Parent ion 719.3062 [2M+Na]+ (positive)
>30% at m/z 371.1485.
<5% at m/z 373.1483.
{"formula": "C20H20N4O2", "fragments": "371.1485 C20H20N4NaO2+", "instrument": "Bruker timsTOF Pro 2", "collision_energy": "20 eV", "ccs": "267.7"}
